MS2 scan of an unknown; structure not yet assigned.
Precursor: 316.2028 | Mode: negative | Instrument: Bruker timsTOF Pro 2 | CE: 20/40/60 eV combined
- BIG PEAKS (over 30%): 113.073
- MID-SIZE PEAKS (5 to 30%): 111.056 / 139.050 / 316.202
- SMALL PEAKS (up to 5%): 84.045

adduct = [M-H]-
formula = C18H27N3O2
groups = lactam; urea; benzene ring
smiles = CCC(CC)C(NC(=O)NCC1CCC(=O)N1)c1ccccc1
